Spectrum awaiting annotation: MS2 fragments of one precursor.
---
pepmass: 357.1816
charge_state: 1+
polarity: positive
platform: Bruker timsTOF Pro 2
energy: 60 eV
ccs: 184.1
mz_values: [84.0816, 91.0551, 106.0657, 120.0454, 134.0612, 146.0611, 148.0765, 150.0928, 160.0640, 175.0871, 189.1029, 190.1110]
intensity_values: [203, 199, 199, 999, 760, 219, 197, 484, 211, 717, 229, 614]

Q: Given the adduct [M+H]+, what is the neutral mass? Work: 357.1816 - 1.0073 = 356.1743 Da.
Candidates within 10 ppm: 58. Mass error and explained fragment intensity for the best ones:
C13H24N8O2S +0.1 ppm, 100%
C17H25FN2O5 -1.2 ppm, 100%
C20H24N2O4 +2.0 ppm, 100%
Parsimony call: C20H24N2O4 (+2.0 ppm, RDBE 10) beats C13H24N8O2S, which covers the fragments equally but needs more heteroatom kinds.
Here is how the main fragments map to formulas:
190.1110 C11H14N2O+, loss of C9H11O3
189.1029 C11H13N2O+, loss of C9H12O3
175.0871 C10H11N2O+, loss of C10H14O3
150.0928 C9H12NO+, loss of C11H13NO3
146.0611 C9H8NO+, loss of C11H17NO3
134.0612 C8H8NO+, loss of C12H17NO3
120.0454 C7H6NO+, loss of C13H19NO3
The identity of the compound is COc1ccccc1N1CCN(CCOc2ccccc2C(=O)O)CC1, formula C20H24N2O4.
